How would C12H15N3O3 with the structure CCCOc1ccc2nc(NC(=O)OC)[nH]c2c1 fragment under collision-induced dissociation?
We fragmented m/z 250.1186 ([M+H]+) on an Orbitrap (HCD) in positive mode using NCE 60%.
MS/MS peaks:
218.0928 9
176.0455 100
175.0379 3
148.0506 21
108.0444 3
80.0494 6
